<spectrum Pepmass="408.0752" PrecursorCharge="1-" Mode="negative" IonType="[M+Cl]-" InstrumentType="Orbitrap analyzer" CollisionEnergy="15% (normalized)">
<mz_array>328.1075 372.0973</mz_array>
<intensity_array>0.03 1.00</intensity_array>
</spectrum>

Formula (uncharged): C21H15N3O4
Identify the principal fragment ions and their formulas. 372.0973 C21H14N3O4-
Propose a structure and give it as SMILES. O=C(O)c1ccc(-n2nc(-c3ccccc3O)nc2-c2ccccc2O)cc1
Compound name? Deferasirox
